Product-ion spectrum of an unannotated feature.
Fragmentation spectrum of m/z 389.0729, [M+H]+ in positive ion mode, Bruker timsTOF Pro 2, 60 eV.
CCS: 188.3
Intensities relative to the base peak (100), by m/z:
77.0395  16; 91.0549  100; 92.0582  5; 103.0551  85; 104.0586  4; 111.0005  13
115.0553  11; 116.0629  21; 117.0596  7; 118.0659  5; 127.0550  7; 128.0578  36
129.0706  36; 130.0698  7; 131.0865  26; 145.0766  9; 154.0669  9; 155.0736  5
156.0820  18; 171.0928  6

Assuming [M+H]+, what neutral mass results? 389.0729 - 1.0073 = 388.0656 Da.
Formula: C19H17ClN2O3S, +2.0 ppm, RDBE 12 (one of 210 candidates at 10 ppm).
Taking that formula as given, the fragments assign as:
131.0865 C10H11+, loss of C9H7ClN2O3S
129.0706 C10H9+, loss of C9H9ClN2O3S
116.0629 C9H8+, loss of C10H10ClN2O3S
115.0553 C9H7+, loss of C10H11ClN2O3S
103.0551 C8H7+, loss of C11H11ClN2O3S
91.0549 C7H7+, loss of C12H11ClN2O3S
77.0395 C6H5+, loss of C13H13ClN2O3S; phenyl
Each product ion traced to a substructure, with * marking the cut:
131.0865 *C1(c2ccccc2)CCC1
129.0706 *C1(c2ccccc2)CCC1
77.0395 *c1ccccc1
Verdict: 5-[(4-chlorobenzenesulfonyl)methyl]-3-(1-phenylcyclobutyl)-1,2,4-oxadiazole, formula C19H17ClN2O3S, SMILES O=S(=O)(Cc1nc(C2(c3ccccc3)CCC2)no1)c1ccc(Cl)cc1.
